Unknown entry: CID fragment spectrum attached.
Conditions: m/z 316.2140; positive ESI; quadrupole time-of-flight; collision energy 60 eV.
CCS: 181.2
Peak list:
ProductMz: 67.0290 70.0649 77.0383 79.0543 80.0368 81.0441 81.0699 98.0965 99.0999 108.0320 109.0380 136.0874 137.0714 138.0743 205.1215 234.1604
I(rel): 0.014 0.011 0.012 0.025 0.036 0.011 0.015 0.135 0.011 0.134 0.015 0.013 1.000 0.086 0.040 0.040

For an [M+H]+ ion, the uncharged species has mass 316.2140 - 1.0073 = 315.2067 Da.
10 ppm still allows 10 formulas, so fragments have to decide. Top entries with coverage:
C14H26FN5O2 -1.0 ppm, 89%
C17H25N5O +2.6 ppm, 94%
C15H30N3O2P -2.7 ppm, 89%
C14H29N5OS -8.1 ppm, 89%
Scoring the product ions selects C17H25N5O (mass error +2.6 ppm, RDBE 8).
Peak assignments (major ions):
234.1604 C13H20N3O+, loss of C4H6N2
205.1215 C11H15N3O+, loss of C6H11N2
137.0714 C7H9N2O+, loss of C10H17N3
98.0965 C6H12N+, loss of C11H14N4O
80.0368 C4H4N2+, loss of C13H22N3O
Observed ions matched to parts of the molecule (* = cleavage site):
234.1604 *CC1CCCCN1C(=O)c1cc(CCC)n[nH]1
205.1215 *C(=O)N1CCCCC1Cn1cc(C)cn1
137.0714 *C(=O)c1cc(CCC)n[nH]1
98.0965 *CC1CCCCN1*
Verdict: CCCc1cc(C(=O)N2CCCCC2Cn2cc(C)cn2)[nH]n1 (formula C17H25N5O).
